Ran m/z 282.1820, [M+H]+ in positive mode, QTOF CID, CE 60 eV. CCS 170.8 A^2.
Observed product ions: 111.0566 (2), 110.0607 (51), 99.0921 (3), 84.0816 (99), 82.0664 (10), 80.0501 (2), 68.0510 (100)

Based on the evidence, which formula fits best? C14H23N3O3. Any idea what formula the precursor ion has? C14H24N3O3+. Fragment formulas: 110.0607 C6H8NO+, 84.0816 C5H10N+, 68.0510 C4H6N+. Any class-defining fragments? 84.0816 = tetrahydropyridinium (piperidine type). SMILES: CCOC(=O)NC1CCCN(Cc2c(C)noc2C)C1.
